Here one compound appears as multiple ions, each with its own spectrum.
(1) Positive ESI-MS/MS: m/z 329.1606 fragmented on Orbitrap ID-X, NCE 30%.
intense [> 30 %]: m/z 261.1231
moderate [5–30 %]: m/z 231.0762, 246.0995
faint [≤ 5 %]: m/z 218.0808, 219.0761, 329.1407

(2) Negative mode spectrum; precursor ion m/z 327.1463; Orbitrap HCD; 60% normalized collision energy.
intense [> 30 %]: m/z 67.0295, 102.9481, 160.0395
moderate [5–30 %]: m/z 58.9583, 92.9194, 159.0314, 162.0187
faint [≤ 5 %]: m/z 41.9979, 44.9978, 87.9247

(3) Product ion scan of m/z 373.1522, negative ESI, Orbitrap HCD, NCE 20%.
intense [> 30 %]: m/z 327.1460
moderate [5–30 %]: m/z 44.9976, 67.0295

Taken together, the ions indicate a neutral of 328.1533 from 329.1606 as [M+H]+, 328.1536 from 327.1463 as [M-H]-, 328.1540 from 373.1522 as [M+HCOO]-.
1. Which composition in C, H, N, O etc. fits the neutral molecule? C17H20N4O3
2. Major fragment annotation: from the [M-H]- precursor, 67.0295 C3H3N2-; 41.9979 CNO-
3. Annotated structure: COc1ccc(OC)c2c1cc(C(=O)NCCn1ccnc1)n2C
4. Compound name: N-[2-(1H-imidazol-1-yl)ethyl]-4,7-dimethoxy-1-methyl-1H-indole-2-carboxamide
